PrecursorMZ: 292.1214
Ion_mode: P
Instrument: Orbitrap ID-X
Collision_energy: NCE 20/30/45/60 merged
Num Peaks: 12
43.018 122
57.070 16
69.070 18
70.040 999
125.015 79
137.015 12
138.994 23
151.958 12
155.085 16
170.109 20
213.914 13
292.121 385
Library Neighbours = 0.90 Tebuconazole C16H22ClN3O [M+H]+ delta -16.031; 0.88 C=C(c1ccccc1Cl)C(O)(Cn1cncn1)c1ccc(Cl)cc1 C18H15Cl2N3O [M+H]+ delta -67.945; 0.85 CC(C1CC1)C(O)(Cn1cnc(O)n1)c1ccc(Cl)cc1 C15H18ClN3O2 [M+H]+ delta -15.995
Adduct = [M+H]+
Formula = C15H18ClN3O
Fragments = 125.015 C7H6Cl+, 70.040 C2H4N3+
Diagnostic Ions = 125.015 = chlorobenzyl
Rdbe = 8
Class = Phenylpropanoids and polyketides / Cinnamyl alcohols
Smiles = CC(C)(C)C(O)C(=Cc1ccc(Cl)cc1)n1cncn1
Name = Uniconazole
